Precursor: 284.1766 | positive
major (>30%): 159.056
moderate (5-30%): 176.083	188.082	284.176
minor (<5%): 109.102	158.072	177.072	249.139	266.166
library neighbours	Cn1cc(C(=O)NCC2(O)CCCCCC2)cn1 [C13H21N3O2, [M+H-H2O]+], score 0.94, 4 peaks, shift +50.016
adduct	[M+H]+
formula	C17H21N3O
fragments	188.082 C10H10N3O+; 176.083 C9H10N3O+; 159.056 C9H7N2O+
smiles	Cc1nc2c(C(=O)NCC3(C4CC4)CCC3)cccc2[nH]1
name	N-[(1-cyclopropylcyclobutyl)methyl]-2-methyl-1H-1,3-benzodiazole-4-carboxamide
instrument	Bruker timsTOF Pro 2
collision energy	20 eV
